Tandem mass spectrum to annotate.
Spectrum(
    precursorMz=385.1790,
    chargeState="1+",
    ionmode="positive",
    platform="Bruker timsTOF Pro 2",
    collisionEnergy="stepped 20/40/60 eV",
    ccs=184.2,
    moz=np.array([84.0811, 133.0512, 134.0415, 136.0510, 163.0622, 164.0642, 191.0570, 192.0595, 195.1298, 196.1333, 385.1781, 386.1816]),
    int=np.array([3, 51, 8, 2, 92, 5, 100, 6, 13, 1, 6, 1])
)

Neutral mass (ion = [M+H]+): 385.1790 - 1.0073 = 384.1717 Da.
Of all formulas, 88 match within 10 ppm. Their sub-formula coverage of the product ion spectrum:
C16H22F2N6O3 -1.1 ppm, 100%
C19H21FN6O2 +1.9 ppm, 100%
C14H22ClFN10 +4.1 ppm, 100%
Fragment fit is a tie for C19H21FN6O2 and C16H22F2N6O3. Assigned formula C19H21FN6O2 (+1.9 ppm, RDBE 12).
Formulas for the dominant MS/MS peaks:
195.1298 C11H16FN2+, loss of C8H6N4O2
191.0570 C8H7N4O2+, loss of C11H15FN2
134.0415 C8H5FN+, loss of C11H17N5O2
133.0512 C6H5N4+, loss of C13H17FN2O2
84.0811 C5H10N+, loss of C14H12FN5O2; tetrahydropyridinium (piperidine type)
Observed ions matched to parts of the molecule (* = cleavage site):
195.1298 *N1CCC(Nc2ccccc2F)CC1
191.0570 *C(=O)Cn1cnc2c(cnn2C)c1=O
84.0811 *C1CCN(*)CC1
The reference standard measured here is 5-(2-{4-[(2-fluorophenyl)amino]piperidin-1-yl}-2-oxoethyl)-1-methyl-1H,4H,5H-pyrazolo[3,4-d]pyrimidin-4-one, C19H21FN6O2, Cn1ncc2c(=O)n(CC(=O)N3CCC(Nc4ccccc4F)CC3)cnc21.
